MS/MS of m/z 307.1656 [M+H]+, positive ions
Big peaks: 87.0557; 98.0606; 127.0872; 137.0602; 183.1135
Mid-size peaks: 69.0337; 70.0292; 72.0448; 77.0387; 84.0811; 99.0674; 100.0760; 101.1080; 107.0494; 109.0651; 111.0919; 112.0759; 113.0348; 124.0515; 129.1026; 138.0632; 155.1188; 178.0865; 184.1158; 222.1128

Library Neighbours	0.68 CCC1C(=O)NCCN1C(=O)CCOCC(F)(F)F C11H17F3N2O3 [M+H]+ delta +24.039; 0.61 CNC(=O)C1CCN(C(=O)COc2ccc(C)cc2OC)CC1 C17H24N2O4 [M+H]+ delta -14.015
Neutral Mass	306.1580
Formula	C16H22N2O4
Smiles	CCC1C(=O)NCCN1C(=O)CCOc1ccc(OC)cc1
Instrument	Bruker timsTOF Pro 2
Collision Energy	40 eV
Ccs	178.1
